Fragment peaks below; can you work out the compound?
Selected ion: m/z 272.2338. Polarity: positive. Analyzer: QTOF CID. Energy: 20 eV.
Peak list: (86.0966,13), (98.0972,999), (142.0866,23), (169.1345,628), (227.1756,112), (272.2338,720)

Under [M+H]+, neutral M equals 272.2338 - 1.0073 = 271.2265 Da.
Within 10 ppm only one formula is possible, C14H29N3O2, with an error of +2.0 ppm and RDBE 2.
Sub-formulas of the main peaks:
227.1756 C12H23N2O2+, loss of dimethylamine or ethylamine (C2H7N)
169.1345 C9H17N2O+, loss of C5H13NO
98.0972 C6H12N+, loss of C8H18N2O2
Solution: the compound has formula C14H29N3O2 and SMILES CCNC(=O)N1CCC(CN(CCO)C(C)C)CC1.
